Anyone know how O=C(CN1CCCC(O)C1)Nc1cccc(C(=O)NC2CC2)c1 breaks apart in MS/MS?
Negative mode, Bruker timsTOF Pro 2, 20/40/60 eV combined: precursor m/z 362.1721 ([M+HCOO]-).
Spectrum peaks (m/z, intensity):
[92.050, 65] [C6H6N-] [175.087, 513] [C10H11N2O-] [316.168, 1000] [C17H22N3O3-]
